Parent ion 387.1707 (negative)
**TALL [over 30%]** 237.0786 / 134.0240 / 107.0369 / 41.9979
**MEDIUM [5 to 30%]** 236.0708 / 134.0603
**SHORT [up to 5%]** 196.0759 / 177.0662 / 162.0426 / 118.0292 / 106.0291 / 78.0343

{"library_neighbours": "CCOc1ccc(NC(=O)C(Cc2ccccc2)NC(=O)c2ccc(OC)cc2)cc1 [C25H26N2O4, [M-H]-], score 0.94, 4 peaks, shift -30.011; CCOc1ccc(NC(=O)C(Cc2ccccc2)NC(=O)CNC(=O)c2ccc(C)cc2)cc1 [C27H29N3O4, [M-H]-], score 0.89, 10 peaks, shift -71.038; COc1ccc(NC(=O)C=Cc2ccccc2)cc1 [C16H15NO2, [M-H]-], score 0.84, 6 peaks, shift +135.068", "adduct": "[M-H]-", "candidate_formulas": "C12H24F4N8S (-0.3 ppm), C24H24N2O3 (-1.8 ppm), C10H29N8O4PS (+2.5 ppm), C17H30ClN4O2P (-3.9 ppm), C15H33ClN2O5S (-4.9 ppm); 49 CHNOPSFCl formulas within 5 ppm", "formula": "C24H24N2O3", "fragments": "237.0786 C15H11NO2-; 236.0708 C15H10NO2-; 134.0603 C8H8NO-; 134.0240 C7H4NO2-; 107.0369 C6H5NO-; 106.0291 C6H4NO-; 41.9979 CNO-", "diagnostic_ions": "41.9979 = cyanate", "smiles": "COc1ccc(NC(=O)C(Cc2ccccc2)NC(=O)c2ccc(C)cc2)cc1", "instrument": "Orbitrap ID-X", "collision_energy": "60% (normalized)"}
